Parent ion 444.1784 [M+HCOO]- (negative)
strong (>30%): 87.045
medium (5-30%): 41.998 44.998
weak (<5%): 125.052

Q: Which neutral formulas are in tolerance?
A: C18H26FN3O6 (-0.9 ppm), C19H27F2N3O2S (+2.5 ppm), C11H26FN9O4S (-2.6 ppm); 42 CHNOPSFCl formulas within 5 ppm
Q: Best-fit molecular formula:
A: C18H26FN3O6
Q: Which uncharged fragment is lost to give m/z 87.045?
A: C15H20FN3O6
Q: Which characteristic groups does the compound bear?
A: ester, pyrimidine
Q: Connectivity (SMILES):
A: CC(C)C(=O)OCC1OC(n2ccc(N)nc2=O)C(C)(F)C1OC(=O)C(C)C
Q: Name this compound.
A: Mericitabine
Q: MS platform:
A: Orbitrap ID-X
Q: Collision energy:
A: NCE 60
